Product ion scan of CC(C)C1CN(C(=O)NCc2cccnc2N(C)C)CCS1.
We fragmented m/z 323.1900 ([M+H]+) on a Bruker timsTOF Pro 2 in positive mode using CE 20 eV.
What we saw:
peakList <- data.frame(mzs = c(178.098, 135.092, 123.092, 323.191, 172.080, 146.101),
  intensities = c(1.000, 0.360, 0.317, 0.107, 0.056, 0.026))
